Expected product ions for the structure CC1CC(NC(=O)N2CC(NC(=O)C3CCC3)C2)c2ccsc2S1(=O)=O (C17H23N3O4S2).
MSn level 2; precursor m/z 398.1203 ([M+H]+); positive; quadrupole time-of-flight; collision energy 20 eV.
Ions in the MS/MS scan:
| m/z | rel. int. |
|---|---|
| 155.1191 | 699 |
| 181.0983 | 420 |
| 198.1249 | 54 |
| 317.0629 | 26 |
| 398.1213 | 999 |
Ion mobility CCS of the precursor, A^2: 189.7
